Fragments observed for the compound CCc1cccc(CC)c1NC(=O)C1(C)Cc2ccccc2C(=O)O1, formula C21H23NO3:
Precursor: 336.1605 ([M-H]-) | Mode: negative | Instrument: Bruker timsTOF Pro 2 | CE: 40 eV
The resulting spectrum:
mz	Abundance (%)	ion
117.071	11.3	C9H9-
146.063	2.2	C9H8NO-
158.063	2.3	C10H8NO-
159.069	18.7	C10H9NO-
174.092	41.4	C11H12NO-
186.092	12.8	C12H12NO-
259.135	14.2
259.142	5.2
274.160	100.0	C20H20N-
292.172	60.2	C20H22NO-
